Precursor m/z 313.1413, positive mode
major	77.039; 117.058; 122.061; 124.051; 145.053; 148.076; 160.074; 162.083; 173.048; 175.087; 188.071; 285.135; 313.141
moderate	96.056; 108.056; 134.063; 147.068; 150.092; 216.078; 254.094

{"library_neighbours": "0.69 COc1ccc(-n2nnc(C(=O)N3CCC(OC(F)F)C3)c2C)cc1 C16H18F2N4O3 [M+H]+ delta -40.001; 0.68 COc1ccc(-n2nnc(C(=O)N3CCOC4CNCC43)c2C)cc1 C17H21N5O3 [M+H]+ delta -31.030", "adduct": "[M+H]+", "candidate_formulas": "C15H16N6O2 (+1.8 ppm), C7H17F5N6O2 (+2.3 ppm), C11H24N2O6S (-4.8 ppm); 43 CHNOPSFCl formulas within 10 ppm", "formula": "C15H16N6O2", "precursor_ion": "C15H17N6O2+", "smiles": "n1nc(C(=O)Nc2cnn(C)c2)c(C)n1-c1ccc(OC)cc1", "instrument": "Bruker timsTOF Pro 2", "collision_energy": "stepped 20/40/60 eV", "ccs": "184.1"}
